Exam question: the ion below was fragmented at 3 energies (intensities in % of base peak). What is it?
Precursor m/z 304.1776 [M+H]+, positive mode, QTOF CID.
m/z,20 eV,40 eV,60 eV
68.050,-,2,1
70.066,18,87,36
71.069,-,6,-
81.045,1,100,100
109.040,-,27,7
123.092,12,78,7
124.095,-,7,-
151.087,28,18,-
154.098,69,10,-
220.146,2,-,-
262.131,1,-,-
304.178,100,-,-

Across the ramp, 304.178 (C15H22N5O2+) is the base peak at the low end and 81.045 (C4H5N2+) at the high end.
Composition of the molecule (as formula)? C15H21N5O2
2D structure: O=C(Cc1ccn(C(C)C)n1)N1CCCC1c1noc(C)n1
